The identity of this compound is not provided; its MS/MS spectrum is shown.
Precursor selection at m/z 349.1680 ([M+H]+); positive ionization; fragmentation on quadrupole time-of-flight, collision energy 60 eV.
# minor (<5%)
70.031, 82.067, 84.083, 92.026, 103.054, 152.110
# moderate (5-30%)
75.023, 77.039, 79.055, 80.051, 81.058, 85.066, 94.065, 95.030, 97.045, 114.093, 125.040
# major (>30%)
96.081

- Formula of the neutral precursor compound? C17H21FN4O3
- Assigned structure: N1(C(=O)CCOc2ccccc2F)CCCC(O)(Cn2ccnn2)C1
- Record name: 3-(2-fluorophenoxy)-1-{3-hydroxy-3-[(1H-1,2,3-triazol-1-yl)methyl]piperidin-1-yl}propan-1-one
